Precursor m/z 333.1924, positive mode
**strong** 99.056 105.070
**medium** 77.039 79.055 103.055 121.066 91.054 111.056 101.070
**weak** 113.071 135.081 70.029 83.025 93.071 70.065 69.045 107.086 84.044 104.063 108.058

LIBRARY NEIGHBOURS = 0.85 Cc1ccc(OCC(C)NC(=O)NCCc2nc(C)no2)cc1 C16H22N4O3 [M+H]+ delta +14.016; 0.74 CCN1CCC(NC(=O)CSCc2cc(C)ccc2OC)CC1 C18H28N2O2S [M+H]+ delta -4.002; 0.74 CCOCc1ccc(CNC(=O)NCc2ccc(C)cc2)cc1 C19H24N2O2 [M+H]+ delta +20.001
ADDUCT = [M+H]+
CANDIDATE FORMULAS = C17H24N4O3 (+0.9 ppm), C17H27ClF2N2 (+6.1 ppm), C17H24F4N2 (-7.3 ppm), C14H28N4O3S (-9.3 ppm); 25 CHNOPSFCl formulas within 10 ppm
FORMULA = C17H24N4O3
DIAGNOSTIC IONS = 77.039 = phenyl
GROUPS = urea, benzene ring
SMILES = Cc1noc(CCNC(=O)NC(C)COc2c(C)cccc2C)n1
INSTRUMENT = Bruker timsTOF Pro 2
COLLISION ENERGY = 60 eV
CCS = 179.2
